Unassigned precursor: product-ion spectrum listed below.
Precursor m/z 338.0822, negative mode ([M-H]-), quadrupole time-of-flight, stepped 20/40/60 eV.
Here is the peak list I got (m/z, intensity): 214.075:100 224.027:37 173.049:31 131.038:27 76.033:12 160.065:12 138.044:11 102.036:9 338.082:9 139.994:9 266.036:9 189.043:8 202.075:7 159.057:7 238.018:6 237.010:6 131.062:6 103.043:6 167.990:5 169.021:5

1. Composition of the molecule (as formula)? C14H17N3O5S
2. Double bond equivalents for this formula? 8
3. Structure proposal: CON(C)S(=O)(=O)c1cccc(C(=O)Nc2c(C)noc2C)c1
